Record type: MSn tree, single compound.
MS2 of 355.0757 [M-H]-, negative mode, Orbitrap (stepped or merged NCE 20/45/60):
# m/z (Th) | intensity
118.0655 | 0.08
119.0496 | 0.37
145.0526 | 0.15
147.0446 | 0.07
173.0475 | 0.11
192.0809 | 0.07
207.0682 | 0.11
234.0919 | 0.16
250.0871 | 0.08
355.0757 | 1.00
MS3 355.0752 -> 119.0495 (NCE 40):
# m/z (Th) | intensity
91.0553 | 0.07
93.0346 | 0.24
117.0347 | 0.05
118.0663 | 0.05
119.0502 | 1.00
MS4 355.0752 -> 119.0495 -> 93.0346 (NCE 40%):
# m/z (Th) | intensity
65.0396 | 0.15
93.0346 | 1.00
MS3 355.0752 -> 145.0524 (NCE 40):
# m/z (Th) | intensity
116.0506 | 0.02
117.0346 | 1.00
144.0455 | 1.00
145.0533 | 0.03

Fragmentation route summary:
C18H15N2O4S- -(C9H8NO3S)-> C9H7NO-
- Formula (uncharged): C18H16N2O4S
- Any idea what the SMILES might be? c1ccccc1-c1noc(C)c1-c1ccc(S(=O)(=O)NC(C)=O)cc1
